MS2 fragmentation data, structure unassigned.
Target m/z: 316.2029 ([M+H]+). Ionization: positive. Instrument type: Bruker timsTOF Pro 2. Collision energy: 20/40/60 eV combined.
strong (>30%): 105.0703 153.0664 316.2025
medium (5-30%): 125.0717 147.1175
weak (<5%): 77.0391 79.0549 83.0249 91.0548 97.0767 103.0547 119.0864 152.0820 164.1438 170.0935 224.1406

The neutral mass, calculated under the [M+H]+ assumption, is 316.2029 - 1.0073 = 315.1956 Da.
How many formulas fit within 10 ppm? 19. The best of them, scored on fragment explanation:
C15H26FN3O3 -0.6 ppm, 98%
C11H25N9S +0.8 ppm, 95%
C18H25N3O2 +3.0 ppm, 100%
C13H26ClN7 +5.7 ppm, 93%
C15H29N3O2S -7.7 ppm, 98%
Result: C18H25N3O2 explains the most MS/MS signal at +3.0 ppm, RDBE 8.
Taking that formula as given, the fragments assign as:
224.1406 C11H18N3O2+, loss of C7H8
153.0664 C7H9N2O2+, loss of C11H17N
147.1175 C11H15+, loss of C7H11N3O2
125.0717 C6H9N2O+, loss of C12H17NO
119.0864 C9H11+, loss of C9H15N3O2
79.0549 C6H7+, loss of C12H19N3O2
77.0391 C6H5+, loss of C12H21N3O2; phenyl
Pieces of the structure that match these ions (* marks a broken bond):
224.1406 *C(C)(C)CNC(=O)CCCc1nc(C)no1
153.0664 *C(=O)CCCc1nc(C)no1
147.1175 *CC(C)(C)c1ccccc1C
125.0717 *CCCc1nc(C)no1
Annotated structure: 4-(3-methyl-1,2,4-oxadiazol-5-yl)-N-[2-methyl-2-(2-methylphenyl)propyl]butanamide (C18H25N3O2), Cc1noc(CCCC(=O)NCC(C)(C)c2ccccc2C)n1
